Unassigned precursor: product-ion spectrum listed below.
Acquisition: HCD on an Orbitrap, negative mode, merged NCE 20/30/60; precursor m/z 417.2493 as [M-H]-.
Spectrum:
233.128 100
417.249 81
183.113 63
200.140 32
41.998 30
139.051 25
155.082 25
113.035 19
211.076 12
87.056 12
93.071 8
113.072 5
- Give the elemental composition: C22H34N4O4
- Resolved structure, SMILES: CC=CC=CC=CC(=O)N(C)C(C(=O)NC(C)C(=O)N1CCCC1C(N)=O)C(C)C
